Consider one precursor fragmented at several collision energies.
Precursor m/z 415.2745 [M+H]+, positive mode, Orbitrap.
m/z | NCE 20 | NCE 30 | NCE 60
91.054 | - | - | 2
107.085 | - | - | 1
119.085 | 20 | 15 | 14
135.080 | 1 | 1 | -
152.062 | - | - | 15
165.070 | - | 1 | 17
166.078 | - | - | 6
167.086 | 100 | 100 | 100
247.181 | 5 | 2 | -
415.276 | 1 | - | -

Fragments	167.086 C13H11+, 165.070 C13H9+, 119.085 C9H11+
Formula	C28H34N2O
Class	Benzene and substituted derivatives / Diphenylmethanes
Smiles	c1ccc(CCCN2CCN(CCOC(c3ccccc3)c3ccccc3)CC2)cc1
